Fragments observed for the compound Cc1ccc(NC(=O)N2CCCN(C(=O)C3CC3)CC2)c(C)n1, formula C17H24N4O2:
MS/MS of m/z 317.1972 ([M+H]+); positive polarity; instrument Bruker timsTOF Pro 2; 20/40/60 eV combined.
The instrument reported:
121.077[83] = C7H9N2+ | 127.088[38] = C6H11N2O+ | 149.072[1000] = C8H9N2O+ | 169.134[69] = C9H17N2O+ | 317.198[316] = C17H25N4O2+
